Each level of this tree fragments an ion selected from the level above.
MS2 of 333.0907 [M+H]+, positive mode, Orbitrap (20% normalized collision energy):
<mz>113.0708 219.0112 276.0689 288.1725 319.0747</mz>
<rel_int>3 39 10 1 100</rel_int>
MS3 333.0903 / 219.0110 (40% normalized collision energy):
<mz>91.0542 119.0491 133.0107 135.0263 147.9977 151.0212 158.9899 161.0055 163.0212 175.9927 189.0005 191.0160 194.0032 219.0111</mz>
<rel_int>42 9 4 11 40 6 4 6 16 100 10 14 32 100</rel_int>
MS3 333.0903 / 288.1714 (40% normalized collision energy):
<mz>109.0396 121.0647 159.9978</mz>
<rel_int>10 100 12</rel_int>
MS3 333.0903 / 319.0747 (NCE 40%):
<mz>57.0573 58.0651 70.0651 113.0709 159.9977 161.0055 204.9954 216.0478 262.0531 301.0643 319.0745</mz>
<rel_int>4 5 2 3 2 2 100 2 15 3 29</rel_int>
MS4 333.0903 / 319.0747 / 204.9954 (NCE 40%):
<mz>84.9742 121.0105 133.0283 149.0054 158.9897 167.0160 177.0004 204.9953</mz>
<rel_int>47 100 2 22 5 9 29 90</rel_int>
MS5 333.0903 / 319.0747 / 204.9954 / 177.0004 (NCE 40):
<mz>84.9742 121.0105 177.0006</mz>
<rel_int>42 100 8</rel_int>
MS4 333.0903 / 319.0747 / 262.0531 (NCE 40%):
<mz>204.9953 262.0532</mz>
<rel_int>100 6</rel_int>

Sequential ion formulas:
C16H17N2O4S+, minus C5H10N2O gives C11H7O3S+
C16H17N2O4S+, minus CH2 gives C15H15N2O4S+, minus C5H10N2O gives C10H5O3S+, minus CO gives C9H5O2S+
C16H17N2O4S+, minus CH2 gives C15H15N2O4S+, minus C2H3NO gives C13H12NO3S+
{"formula": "C16H16N2O4S", "smiles": "COC(=O)c1cccc2sc(C(=O)N3CC(=O)NC(C)C3)cc12"}
